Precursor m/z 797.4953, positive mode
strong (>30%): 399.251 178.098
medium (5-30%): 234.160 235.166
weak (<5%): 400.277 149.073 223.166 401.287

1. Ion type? [2M+H]+
2. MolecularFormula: C21H30N6O2
3. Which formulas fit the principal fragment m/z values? 399.251 C21H31N6O2+; 234.160 C13H20N3O+; 178.098 C9H12N3O+
4. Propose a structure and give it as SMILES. n1cc(C2C(CNC(=O)NC(C)c3cccnc3)CC(=O)N2C(C)(C)C)cn1C
5. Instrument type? Bruker timsTOF Pro 2
6. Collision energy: 20/40/60 eV combined
7. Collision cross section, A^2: 282.6
